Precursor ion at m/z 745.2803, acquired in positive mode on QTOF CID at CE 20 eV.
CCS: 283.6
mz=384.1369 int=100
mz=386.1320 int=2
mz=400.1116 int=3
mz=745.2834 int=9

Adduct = [2M+Na]+
Formula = C18H23N3O3S
